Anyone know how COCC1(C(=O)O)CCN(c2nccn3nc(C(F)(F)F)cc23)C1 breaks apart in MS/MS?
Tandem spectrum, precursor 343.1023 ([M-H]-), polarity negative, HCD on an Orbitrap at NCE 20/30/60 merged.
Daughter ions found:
65.0139(0.025)
68.9952(0.036)
75.0085(0.077)
91.0296(0.313)
136.0311(0.022)
160.0121(0.591)
161.0262(0.025)
183.0668(0.032)
186.0282(0.566)
201.0388(0.351)
214.0467(0.113)
240.0746(0.036)
246.0365(0.046)
267.0865(0.902)
299.1131(1.000)
343.1041(0.556)
